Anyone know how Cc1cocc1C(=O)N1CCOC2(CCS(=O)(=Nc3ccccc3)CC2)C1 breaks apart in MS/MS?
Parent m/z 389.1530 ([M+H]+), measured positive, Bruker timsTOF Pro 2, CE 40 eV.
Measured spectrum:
mz[65.0391]=6 <C5H5+>
mz[79.0545]=3 <C6H7+>
mz[92.0502]=100 <C6H6N+>
mz[108.0454]=12 <C6H6NO+>
mz[109.0293]=34 <C6H5O2+>
mz[113.0427]=10
mz[152.0715]=4 <C8H10NO2+>
mz[153.0555]=11 <C8H9O3+>
mz[172.0768]=6 <C11H10NO+>
mz[200.0714]=10 <C12H10NO2+>
mz[282.1155]=6
